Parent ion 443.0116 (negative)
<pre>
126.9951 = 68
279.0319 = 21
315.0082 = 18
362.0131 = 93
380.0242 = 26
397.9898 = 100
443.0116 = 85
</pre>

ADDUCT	[M-H]-
FORMULA	C22H15Cl3N2O2
FRAGMENTS	397.9898 C21H11Cl3NO-, 380.0242 C21H12Cl2NO2-, 362.0131 C21H10Cl2NO-, 315.0082 C16H9Cl2N2O-, 279.0319 C16H8ClN2O-, 126.9951 C6H4ClO-
SMILES	Cc1cc(C(C#N)c2ccc(Cl)cc2)c(Cl)cc1NC(=O)c1cc(Cl)ccc1O
NAME	ZT-1a
INSTRUMENT	Orbitrap ID-X
COLLISION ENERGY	NCE 45
